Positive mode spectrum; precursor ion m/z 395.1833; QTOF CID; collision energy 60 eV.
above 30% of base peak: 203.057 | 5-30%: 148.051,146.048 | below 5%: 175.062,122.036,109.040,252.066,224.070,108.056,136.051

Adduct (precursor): [M+H]+. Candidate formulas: C20H22N6O3 (+1.7 ppm), C18H24F2N6S (+2.3 ppm), C19H32ClFO3S (+3.9 ppm), C13H30F3N4O2PS (-4.8 ppm); 106 CHNOPSFCl formulas within 10 ppm. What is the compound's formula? C20H22N6O3. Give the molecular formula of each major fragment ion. 203.057 C9H7N4O2+. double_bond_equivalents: 13. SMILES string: Cc1c(C(=O)Nc2cccc(C(=O)NC(C)(C)C)c2)cnn1-c1ccc(=O)[nH]n1.
